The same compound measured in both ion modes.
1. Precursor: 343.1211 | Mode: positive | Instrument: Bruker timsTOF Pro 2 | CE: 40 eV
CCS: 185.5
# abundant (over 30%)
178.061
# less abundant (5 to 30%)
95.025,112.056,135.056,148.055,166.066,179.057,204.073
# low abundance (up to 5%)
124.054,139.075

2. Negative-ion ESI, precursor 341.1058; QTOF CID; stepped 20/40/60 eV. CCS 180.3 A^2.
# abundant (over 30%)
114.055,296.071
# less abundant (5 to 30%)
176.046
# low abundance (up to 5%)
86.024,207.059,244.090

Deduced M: 342.1138 from 343.1211 as [M+H]+; 342.1131 from 341.1058 as [M-H]-.
Q: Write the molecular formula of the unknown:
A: C17H15FN4O3
Q: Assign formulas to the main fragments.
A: from the [M-H]- precursor, 176.046 C8H6N3O2-
Q: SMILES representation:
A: N#Cc1cn(C2CC2)c(=O)n(CCC(=O)Nc2cccc(F)c2)c1=O
